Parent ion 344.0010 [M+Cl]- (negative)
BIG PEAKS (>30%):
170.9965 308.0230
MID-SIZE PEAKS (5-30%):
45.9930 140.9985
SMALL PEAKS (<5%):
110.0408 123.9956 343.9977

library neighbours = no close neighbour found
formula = C13H9ClFN3O3
groups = nitro; urea; benzene ring; aryl fluoride; aryl chloride
name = DTHIB
smiles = O=C(Nc1ccc(F)cc1)Nc1ccc(Cl)c([N+](=O)[O-])c1
instrument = Orbitrap ID-X
collision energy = stepped or merged NCE 15/20/60
